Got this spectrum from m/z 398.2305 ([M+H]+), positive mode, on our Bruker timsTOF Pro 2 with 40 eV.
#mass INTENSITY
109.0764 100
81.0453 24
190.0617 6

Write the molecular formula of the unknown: C20H27N7O2
Major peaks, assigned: 190.0617 C9H8N3O2+, 109.0764 C6H9N2+, 81.0453 C4H5N2+
Predicted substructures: amide; methoxy; tertiary amine; pyridine; pyrazole
What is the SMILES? C(c1cnn(CC)c1)N1CCCN(C(=O)c2cnc3c(cnn3C)c2OC)CC1
